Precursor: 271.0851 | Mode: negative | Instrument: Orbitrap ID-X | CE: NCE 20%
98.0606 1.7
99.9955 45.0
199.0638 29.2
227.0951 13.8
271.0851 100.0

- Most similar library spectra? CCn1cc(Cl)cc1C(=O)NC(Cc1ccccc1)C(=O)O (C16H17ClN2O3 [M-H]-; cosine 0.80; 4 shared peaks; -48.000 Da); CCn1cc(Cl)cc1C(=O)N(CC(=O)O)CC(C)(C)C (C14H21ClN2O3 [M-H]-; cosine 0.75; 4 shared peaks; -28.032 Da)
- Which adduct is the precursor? [M-H]-
- Empirical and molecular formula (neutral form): C12H17ClN2O3
- Can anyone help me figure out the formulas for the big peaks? 227.0951 C11H16ClN2O-, 199.0638 C9H12ClN2O-, 99.9955 C4H3ClN-
- Best-matching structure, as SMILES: CCn1cc(Cl)cc1C(=O)NC(C(=O)O)C(C)C
- Compound: (2R)-2-[(4-chloro-1-ethyl-1H-pyrrol-2-yl)formamido]-3-methylbutanoic acid
